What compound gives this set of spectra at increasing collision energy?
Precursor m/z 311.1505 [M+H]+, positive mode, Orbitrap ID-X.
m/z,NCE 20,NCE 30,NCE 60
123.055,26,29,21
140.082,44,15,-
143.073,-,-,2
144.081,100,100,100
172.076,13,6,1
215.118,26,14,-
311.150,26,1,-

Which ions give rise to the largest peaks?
215.118 C13H15N2O+; 172.076 C11H10NO+; 144.081 C10H10N+; 140.082 C6H10N3O+; 123.055 C6H7N2O+
Chemical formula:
C17H18N4O2
Any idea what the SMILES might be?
Cn1cc(CC(=O)NCCn2ncccc2=O)c2ccccc21
